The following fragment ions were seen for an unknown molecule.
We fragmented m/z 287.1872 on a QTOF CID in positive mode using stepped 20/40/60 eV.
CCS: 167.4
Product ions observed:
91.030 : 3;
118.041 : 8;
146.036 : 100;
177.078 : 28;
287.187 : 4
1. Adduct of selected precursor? [M+H]+
2. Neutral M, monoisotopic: 286.1794
3. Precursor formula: C16H23N4O+
4. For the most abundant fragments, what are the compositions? 177.078 C8H9N4O+, 146.036 C7H4N3O+, 118.041 C6H4N3+
5. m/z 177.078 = C8H9N4O+
6. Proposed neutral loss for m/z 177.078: C8H14
7. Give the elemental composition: C16H22N4O
8. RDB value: 8
9. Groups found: amide; pyrazole; pyrimidine; long alkyl chain
10. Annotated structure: CN(C(=O)c1cnn2cccnc12)C1CCCCCCC1
